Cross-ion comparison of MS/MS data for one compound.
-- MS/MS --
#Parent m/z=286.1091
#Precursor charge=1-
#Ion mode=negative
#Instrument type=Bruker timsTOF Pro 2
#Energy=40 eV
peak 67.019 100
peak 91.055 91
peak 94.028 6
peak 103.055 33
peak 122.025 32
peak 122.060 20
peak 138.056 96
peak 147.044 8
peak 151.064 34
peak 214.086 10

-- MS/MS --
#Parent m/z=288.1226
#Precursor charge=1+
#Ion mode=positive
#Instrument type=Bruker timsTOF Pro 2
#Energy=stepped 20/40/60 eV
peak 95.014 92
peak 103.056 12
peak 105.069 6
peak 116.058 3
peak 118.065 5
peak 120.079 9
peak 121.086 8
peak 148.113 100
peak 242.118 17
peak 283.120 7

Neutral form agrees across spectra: 287.1164 from 286.1091 as [M-H]-; 287.1153 from 288.1226 as [M+H]+.
Elemental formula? C16H17NO4. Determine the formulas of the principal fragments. from the [M+H]+ precursor, 242.118 C15H16NO2+, 148.113 C10H14N+, 120.079 C8H10N+, 103.056 C8H7+, 95.014 C5H3O2+. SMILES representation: CCN(C(=O)c1ccoc1)C(Cc1ccccc1)C(=O)O.
